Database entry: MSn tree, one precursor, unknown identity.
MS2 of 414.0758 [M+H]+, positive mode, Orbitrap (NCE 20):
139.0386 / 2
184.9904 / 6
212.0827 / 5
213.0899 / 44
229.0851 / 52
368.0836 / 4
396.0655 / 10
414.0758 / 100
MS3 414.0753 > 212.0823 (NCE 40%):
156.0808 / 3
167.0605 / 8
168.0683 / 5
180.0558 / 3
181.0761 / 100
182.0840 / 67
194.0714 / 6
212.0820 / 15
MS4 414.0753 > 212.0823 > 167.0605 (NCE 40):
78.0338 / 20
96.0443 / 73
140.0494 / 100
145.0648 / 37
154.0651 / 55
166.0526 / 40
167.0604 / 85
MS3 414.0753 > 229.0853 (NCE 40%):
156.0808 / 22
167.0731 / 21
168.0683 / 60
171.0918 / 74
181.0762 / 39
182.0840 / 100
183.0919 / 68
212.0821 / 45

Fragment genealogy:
C19H16N3O6S+ -(C7H6O5S)-> C12H10N3O+ -(CH3NO)-> C11H7N2+
- Elemental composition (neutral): C19H15N3O6S
- Can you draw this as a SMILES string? Cc1cc([N+](=O)[O-])c(NS(=O)(=O)c2cccc(C(=O)O)c2)cc1-c1cccnc1
- Give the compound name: Alofanib
